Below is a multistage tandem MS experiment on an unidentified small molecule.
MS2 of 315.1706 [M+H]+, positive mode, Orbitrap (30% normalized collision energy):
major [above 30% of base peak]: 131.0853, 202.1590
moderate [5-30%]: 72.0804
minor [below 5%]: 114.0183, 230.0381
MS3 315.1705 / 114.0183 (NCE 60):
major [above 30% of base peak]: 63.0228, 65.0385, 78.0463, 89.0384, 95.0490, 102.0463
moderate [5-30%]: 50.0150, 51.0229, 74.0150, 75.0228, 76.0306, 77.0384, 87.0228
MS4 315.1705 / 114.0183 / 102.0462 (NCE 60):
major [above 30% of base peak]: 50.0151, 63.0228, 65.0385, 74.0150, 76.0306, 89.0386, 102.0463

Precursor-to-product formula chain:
C18H23N2O3+, minus C14H19N gives C4H4NO3+
{"formula": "C18H22N2O3", "smiles": "CCCN(Cc1nc(C(=O)O)co1)C1CCc2ccccc2C1"}
